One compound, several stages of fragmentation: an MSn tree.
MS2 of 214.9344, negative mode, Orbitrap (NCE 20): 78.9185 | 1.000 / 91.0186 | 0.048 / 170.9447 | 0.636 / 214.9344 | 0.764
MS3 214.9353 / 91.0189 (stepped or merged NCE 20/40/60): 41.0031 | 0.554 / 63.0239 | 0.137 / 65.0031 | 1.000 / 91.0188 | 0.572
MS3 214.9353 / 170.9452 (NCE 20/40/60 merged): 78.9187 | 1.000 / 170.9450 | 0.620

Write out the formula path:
C7H4BrO3-, minus CHBrO2 gives C6H3O-
C7H4BrO3-, minus CO2 gives C6H4BrO-
{"adduct": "[M-H]-", "formula": "C7H5BrO3", "name": "4-Bromo-3-hydroxybenzoic acid", "smiles": "O=C(O)c1ccc(Br)c(O)c1"}
